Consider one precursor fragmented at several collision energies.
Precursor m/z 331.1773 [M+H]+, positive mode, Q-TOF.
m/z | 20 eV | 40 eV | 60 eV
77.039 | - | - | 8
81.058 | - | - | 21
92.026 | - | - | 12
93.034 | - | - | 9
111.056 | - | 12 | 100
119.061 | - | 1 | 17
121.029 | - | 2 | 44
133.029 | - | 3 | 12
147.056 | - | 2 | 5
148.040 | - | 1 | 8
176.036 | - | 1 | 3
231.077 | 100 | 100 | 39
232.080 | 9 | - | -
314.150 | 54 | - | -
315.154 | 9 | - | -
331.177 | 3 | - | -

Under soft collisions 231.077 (C12H11N2O3+) leads; under hard collisions 111.056 (C5H7N2O+) leads.
formula	C17H22N4O3
smiles	CCc1nc(COc2ccc(C(=O)NCC(N)C3CC3)cc2)no1
